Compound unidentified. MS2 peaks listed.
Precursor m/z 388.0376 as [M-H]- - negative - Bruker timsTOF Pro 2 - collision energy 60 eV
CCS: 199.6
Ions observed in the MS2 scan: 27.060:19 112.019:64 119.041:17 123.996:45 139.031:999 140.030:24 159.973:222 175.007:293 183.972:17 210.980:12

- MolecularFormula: C17H13Cl2N5O2
- Candidate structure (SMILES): c1ccc(NC(=O)c2ccn(-c3ccc(Cl)cc3Cl)n2)nc1C(=O)NC
- Name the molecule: 6-[1-(2,4-dichlorophenyl)-1H-pyrazole-3-amido]-N-methylpyridine-2-carboxamide
